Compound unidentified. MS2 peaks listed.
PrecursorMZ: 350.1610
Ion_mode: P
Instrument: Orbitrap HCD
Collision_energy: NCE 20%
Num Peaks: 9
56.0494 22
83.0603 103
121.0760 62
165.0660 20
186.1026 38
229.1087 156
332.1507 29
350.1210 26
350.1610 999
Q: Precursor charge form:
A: [M+H]+
Q: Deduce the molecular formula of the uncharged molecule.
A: C19H19N5O2
Q: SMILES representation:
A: c1cccc(-n2c(=O)c(NC(=O)c3cc4c(nn3)CCC4)c(C)n2C)c1
